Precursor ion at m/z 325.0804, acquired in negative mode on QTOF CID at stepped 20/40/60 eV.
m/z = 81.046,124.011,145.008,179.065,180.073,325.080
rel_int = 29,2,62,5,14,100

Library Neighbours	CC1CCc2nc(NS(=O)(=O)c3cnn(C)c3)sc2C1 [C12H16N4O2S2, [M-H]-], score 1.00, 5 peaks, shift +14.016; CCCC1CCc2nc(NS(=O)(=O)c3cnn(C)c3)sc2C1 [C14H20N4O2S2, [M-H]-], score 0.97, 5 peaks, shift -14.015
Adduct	[M-H]-
Formula	C13H18N4O2S2
Precursor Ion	C13H17N4O2S2-
Rdbe	7
Smiles	S(=O)(=O)(Nc1nc2c(s1)CC(CC)CC2)c1cnn(C)c1
